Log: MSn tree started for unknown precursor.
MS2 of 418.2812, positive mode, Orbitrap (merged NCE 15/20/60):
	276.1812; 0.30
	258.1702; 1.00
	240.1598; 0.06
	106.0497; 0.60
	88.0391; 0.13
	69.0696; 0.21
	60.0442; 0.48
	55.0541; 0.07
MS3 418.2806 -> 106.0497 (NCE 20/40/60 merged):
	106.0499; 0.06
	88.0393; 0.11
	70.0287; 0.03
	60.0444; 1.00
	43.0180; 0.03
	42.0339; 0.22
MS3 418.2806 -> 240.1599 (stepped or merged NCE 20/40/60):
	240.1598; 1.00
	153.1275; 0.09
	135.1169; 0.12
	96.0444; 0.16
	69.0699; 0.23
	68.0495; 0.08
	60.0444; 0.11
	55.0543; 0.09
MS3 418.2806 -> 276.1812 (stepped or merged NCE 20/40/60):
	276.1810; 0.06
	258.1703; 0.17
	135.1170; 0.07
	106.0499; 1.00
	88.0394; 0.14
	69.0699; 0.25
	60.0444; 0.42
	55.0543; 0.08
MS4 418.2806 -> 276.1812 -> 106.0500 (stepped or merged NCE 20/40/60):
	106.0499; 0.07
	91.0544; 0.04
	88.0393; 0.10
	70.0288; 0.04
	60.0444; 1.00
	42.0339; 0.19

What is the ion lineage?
C21H40NO7+ -(C18H32O4)-> C3H8NO3+
C21H40NO7+ -(C8H18O4)-> C13H22NO3+
C21H40NO7+ -(C8H14O2)-> C13H26NO5+ -(C10H18O2)-> C3H8NO3+
Adduct: [M+H]+
Formula: C21H39NO7
Smiles: CC(C)CCCCC(CC(=O)NC(CO)C(=O)O)OC(=O)CC(O)CCC(C)C
